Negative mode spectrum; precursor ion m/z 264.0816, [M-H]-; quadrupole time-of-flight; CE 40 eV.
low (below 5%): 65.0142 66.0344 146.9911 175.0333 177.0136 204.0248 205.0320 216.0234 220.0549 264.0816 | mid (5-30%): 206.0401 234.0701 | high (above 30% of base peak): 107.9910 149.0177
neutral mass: 265.0885
precursor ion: C12H14N3O2S-
fragments: 234.0701 C11H12N3OS-; 206.0401 C9H8N3OS-; 204.0248 C9H6N3OS-; 149.0177 C7H5N2S-; 65.0142 C3HN2-
neutral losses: CH2O (formaldehyde) to 234.0701
formula: C12H15N3O2S
rdbe: 7
smiles: CCN(CCO)C(=O)c1cc(-c2cccs2)n[nH]1
